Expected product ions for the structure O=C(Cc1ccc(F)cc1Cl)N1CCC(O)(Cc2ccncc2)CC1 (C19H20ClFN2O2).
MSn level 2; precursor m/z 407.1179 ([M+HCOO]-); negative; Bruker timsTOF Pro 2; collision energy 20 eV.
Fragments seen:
92.0505	114	C6H6N-
186.0110	102
268.0544	999	C13H12ClFNO2-
